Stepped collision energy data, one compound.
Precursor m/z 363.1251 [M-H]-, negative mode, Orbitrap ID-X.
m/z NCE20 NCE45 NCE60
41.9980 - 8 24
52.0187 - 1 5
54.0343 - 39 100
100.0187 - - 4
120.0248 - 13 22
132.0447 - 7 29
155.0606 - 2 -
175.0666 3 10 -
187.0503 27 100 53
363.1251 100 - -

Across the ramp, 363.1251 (C20H16FN4O2-) is the base peak at the low end and 54.0343 (C3H4N-) at the high end.
Fragments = 187.0503 C10H7N2O2-; 54.0343 C3H4N-; 41.9980 CNO-
Formula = C20H17FN4O2
Smiles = Cn1nc(-c2ccc(F)cc2)cc1C(=O)Nc1ccc2c(c1)C(=O)NCC2
